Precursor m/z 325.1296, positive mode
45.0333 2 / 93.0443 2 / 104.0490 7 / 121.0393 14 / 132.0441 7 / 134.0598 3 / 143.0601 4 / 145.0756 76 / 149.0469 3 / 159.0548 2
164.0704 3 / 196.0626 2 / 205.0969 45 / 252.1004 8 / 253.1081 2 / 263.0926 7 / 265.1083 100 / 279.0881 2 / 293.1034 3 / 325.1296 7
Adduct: [M+H]+
Candidate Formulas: C17H16N4O3 (+0.3 ppm), C9H18ClFN8O2 (-0.6 ppm), C17H24O2S2 (+1.7 ppm), C14H25FO3S2 (-1.8 ppm), C12H17ClN8O (+2.9 ppm); 25 CHNOPSFCl formulas within 5 ppm
Formula: C17H16N4O3
Smiles: COCC(=O)Nc1ccc(-n2c(C)nc3ncccc3c2=O)cc1
Instrument: Orbitrap ID-X
Collision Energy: NCE 60
